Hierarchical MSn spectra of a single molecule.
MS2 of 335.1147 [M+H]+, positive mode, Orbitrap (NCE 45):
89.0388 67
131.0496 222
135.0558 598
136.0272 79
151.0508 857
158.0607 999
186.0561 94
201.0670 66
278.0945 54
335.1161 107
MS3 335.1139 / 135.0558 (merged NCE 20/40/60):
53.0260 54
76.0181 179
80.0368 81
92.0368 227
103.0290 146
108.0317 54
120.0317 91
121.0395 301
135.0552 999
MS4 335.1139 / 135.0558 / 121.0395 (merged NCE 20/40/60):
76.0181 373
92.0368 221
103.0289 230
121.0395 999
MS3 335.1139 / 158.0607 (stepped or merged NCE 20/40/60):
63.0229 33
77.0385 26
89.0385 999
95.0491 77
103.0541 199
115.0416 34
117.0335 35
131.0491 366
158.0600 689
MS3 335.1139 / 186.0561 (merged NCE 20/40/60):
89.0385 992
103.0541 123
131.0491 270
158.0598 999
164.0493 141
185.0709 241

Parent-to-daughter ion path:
C18H15N4O3+, minus C8H7N3O2 gives C10H8NO+
Chemical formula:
C18H14N4O3
Predicted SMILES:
COc1ccc(-c2noc(-c3cc4ccccc4c(=O)n3C)n2)cn1
